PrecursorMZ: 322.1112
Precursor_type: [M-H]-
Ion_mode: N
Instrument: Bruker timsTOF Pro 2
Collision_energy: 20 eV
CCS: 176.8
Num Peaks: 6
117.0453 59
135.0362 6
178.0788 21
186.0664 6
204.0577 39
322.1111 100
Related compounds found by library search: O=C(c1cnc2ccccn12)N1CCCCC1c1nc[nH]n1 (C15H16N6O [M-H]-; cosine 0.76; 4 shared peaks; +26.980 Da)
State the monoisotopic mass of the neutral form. 323.1182
Which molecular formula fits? C17H14FN5O
Sum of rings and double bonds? 13
Output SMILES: N#Cc1c(F)cccc1NCCNC(=O)c1c[nH]c2ncccc12
